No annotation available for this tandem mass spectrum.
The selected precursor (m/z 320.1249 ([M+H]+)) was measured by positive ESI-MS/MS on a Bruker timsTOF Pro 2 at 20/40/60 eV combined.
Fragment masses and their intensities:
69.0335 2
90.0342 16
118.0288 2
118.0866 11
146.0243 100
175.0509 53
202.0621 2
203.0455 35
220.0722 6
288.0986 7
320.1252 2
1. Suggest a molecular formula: C15H17N3O5
2. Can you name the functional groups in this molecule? ester, amide, methoxy, benzene ring, pyrimidine
3. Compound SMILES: COC(=O)CC(C)NC(=O)Cn1c(=O)[nH]c2ccccc2c1=O
